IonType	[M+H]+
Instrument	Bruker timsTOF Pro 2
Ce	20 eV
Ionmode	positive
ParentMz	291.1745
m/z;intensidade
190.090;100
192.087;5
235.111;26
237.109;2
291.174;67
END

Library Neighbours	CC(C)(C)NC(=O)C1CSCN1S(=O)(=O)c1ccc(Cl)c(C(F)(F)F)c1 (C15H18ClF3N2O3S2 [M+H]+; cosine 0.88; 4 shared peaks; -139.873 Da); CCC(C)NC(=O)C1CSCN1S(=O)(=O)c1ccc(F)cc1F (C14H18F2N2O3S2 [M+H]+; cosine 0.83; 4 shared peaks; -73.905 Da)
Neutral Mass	290.1664
Candidate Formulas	C11H20F2N6O (+1.9 ppm), C13H26N2O3S (+2.8 ppm), C15H27ClO3 (+8.1 ppm); 13 CHNOPSFCl formulas within 10 ppm
Formula	C13H26N2O3S
Smiles	CN(CC(=O)NC(C)(C)C)C1CCCC1S(C)(=O)=O
